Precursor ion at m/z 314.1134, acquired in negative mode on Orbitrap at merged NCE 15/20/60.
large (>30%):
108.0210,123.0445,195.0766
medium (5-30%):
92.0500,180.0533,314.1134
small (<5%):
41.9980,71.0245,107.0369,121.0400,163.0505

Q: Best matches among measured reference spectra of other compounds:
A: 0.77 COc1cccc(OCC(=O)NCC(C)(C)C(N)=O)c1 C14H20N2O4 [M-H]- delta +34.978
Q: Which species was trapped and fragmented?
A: [M-H]-
Q: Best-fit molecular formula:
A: C16H17N3O4
Q: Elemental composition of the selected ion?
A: C16H16N3O4-
Q: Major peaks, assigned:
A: 195.0766 C9H11N2O3-; 180.0533 C8H8N2O3-; 123.0445 C7H7O2-
Q: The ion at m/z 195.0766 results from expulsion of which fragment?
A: C7H5NO
Q: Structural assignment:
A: COc1ccccc1OCC(=O)NNC(=O)Nc1ccccc1
